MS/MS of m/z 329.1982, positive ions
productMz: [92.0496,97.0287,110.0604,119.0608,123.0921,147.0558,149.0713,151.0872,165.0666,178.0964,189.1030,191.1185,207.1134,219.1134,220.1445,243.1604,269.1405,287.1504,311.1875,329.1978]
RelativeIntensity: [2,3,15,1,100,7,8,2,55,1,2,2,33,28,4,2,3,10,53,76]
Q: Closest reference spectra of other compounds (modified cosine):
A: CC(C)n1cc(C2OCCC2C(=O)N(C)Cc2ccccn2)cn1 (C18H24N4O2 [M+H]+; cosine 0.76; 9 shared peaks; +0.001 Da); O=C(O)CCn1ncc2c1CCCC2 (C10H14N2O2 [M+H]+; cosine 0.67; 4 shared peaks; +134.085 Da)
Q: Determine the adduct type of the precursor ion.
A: [M+H]+
Q: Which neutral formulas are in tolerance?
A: C13H27F3N4S (+0.2 ppm), C18H24N4O2 (+3.0 ppm), C13H24F4N4O (+7.0 ppm); 28 CHNOPSFCl formulas within 10 ppm
Q: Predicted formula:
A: C18H24N4O2
Q: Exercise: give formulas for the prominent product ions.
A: 311.1875 C18H23N4O+; 165.0666 C8H9N2O2+; 123.0921 C7H11N2+
Q: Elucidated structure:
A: Cc1cccnc1N(C)C(=O)C1CCOC1c1ccnn1C(C)C
Q: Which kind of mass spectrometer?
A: Bruker timsTOF Pro 2
Q: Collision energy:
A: 20 eV
Q: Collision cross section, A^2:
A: 176.1
